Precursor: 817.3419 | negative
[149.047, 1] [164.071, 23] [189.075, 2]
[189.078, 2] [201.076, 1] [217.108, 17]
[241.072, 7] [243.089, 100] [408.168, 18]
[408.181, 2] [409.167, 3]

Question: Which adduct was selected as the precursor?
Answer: [2M-H]-
Question: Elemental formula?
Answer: C21H23N5O4
Question: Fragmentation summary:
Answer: 408.168 C21H22N5O4-; 243.089 C12H11N4O2-; 164.071 C9H10NO2-
Question: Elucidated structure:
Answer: c1(C(=O)OC)ccc(C)c(NC(=O)CCc2c(C)nc3c(C(N)=O)cnn3c2C)c1
Question: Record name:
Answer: methyl 3-(3-{3-carbamoyl-5,7-dimethylpyrazolo[1,5-a]pyrimidin-6-yl}propanamido)-4-methylbenzoate
Question: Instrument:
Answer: Bruker timsTOF Pro 2
Question: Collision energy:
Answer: 60 eV
Question: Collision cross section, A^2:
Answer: 278.1
